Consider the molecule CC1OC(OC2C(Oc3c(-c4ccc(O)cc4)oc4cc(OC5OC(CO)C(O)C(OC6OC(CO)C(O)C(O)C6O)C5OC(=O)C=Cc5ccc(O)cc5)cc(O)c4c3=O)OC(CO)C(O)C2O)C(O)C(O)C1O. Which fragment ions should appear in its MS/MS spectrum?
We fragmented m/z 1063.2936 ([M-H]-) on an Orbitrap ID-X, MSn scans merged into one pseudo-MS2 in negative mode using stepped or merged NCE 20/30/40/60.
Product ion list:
m/z 284.0312; intensity 1.00
m/z 255.0288; intensity 0.89
m/z 227.0342; intensity 0.52
m/z 285.0390; intensity 0.37
m/z 145.0294; intensity 0.35; annotation C9H5O2-
m/z 117.0346; intensity 0.34; annotation C8H5O-
m/z 183.0448; intensity 0.12
m/z 593.1510; intensity 0.11; annotation C27H29O15-
m/z 185.0241; intensity 0.10
m/z 283.0235; intensity 0.07
m/z 151.0036; intensity 0.06; annotation C7H3O4-
m/z 256.0364; intensity 0.06
m/z 107.0138; intensity 0.06
m/z 211.0395; intensity 0.06
m/z 129.0346; intensity 0.05; annotation C9H5O-
m/z 65.0032; intensity 0.04; annotation C4HO-
m/z 132.0217; intensity 0.04
m/z 229.0499; intensity 0.04
m/z 182.0370; intensity 0.03
m/z 63.0239; intensity 0.03; annotation C5H3-
